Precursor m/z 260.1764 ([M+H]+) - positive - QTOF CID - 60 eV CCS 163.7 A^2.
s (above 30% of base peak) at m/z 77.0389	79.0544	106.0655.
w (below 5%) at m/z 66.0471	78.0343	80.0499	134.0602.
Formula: C15H21N3O
Name: N-cyclopropyl-2,6-dimethyl-N-(pyrrolidin-3-yl)pyridine-3-carboxamide
Smiles: Cc1ccc(C(=O)N(C2CC2)C2CCNC2)c(C)n1
